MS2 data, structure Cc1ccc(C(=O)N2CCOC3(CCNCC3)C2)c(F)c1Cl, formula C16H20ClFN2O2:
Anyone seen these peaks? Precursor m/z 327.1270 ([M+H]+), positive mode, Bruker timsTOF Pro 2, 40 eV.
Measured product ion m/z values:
96.0812:134 "C6H10N+"
143.0064:59 "C7H5ClF+"
170.0170:61 "C8H6ClFN+"
171.0012:999 "C8H5ClFO+"
214.0433:84 "C10H10ClFNO+"
215.0272:60 "C10H9ClFO2+"
298.1006:25 "C15H18ClFNO2+"
Ion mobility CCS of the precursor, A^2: 183.6
